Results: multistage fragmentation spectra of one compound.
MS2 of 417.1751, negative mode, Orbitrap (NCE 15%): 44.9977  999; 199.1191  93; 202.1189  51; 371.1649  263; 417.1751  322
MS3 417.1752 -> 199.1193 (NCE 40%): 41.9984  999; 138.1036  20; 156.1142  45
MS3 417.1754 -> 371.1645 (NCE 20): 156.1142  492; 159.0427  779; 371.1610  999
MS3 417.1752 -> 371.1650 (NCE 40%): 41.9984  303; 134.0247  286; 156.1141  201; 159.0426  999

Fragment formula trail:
C18H24F3N4O4- -(C10H9F3O2)-> C8H15N4O2-
C18H24F3N4O4- -(CHFN)-> C17H23F2N3O4-
C18H24F3N4O4- -(CHFN)-> C17H23F2N3O4-
1. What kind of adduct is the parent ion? [M+HCOO]-
2. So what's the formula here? C17H23F3N4O2
3. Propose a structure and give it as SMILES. NC(=O)NCC1CCCN(C(=O)NCCc2ccccc2C(F)(F)F)C1
